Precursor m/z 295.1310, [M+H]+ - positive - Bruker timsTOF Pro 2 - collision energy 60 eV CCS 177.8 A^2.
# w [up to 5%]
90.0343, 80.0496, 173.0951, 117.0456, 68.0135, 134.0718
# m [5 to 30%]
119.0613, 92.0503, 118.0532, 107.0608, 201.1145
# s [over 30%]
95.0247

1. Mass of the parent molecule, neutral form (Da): 294.1229
2. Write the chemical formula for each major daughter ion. 201.1145 C11H13N4+, 95.0247 C4H3N2O+, 92.0503 C6H6N+, 90.0343 C6H4N+
3. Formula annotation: C15H14N6O
4. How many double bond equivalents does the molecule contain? 12
5. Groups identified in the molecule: amide, benzene ring, pyrazole
6. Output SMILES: O=C(Nc1cccc(-c2nc(C3CC3)n[nH]2)c1)c1cn[nH]c1
7. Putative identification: N-[3-(3-cyclopropyl-1H-1,2,4-triazol-5-yl)phenyl]-1H-pyrazole-4-carboxamide
